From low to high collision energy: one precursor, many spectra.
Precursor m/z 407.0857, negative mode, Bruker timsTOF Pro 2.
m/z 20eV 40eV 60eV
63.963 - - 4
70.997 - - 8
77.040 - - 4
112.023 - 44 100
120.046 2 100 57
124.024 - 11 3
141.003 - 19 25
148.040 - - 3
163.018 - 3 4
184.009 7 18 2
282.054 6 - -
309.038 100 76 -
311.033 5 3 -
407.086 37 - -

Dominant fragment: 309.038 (C13H13N2O3S2-) at low energy, 112.023 (C5H6NS-) at high energy.
ADDUCT: [M-H]-
FRAGMENTS: 309.038 C13H13N2O3S2-; 184.009 C7H6NO3S-; 141.003 C6H5O2S-; 124.024 C6H6NS-; 120.046 C7H6NO-; 112.023 C5H6NS-
FORMULA: C17H20N4O4S2
SMILES: c1cc(C(=O)NCCc2csc(C)n2)cc(S(=O)(=O)N2CCNC(=O)C2)c1
NAME: N-[2-(2-methyl-1,3-thiazol-4-yl)ethyl]-3-[(3-oxopiperazin-1-yl)sulfonyl]benzamide
